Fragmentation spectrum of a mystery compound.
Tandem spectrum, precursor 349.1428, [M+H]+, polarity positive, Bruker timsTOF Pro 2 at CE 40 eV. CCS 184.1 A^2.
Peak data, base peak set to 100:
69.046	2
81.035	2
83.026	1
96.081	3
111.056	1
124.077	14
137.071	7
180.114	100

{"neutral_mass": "348.1353", "precursor_ion": "C17H22ClN4O2+", "fragments": "180.114 C9H14N3O+; 137.071 C7H9N2O+; 124.077 C7H10NO+", "formula": "C17H21ClN4O2", "groups": "amide; tertiary amine; benzene ring; piperidine; aryl chloride", "smiles": "o1nc(C)nc1C1CCCN(CCC(=O)Nc2ccc(Cl)cc2)C1", "name": "N-(4-chlorophenyl)-3-[3-(3-methyl-1,2,4-oxadiazol-5-yl)piperidin-1-yl]propanamide"}
